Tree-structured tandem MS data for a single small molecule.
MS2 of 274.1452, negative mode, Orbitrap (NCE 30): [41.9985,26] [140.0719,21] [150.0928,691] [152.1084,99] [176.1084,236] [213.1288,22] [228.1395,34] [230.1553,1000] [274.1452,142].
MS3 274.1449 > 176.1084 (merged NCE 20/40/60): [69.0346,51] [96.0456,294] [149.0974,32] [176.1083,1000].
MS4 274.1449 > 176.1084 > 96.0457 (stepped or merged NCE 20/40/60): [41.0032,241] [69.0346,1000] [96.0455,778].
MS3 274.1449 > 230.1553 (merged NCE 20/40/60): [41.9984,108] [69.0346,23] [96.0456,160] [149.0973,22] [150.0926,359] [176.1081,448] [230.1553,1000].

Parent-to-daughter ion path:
C16H20NO3- -(C5H6O2)-> C11H14NO- -(C6H8)-> C5H6NO-
C16H20NO3- -(CO2)-> C15H20NO-
Adduct	[M-H]-
Formula	C16H21NO3
Smiles	O=C(O)C1CC=CC(NC(=O)C2CC3C=CC2CC3)C1
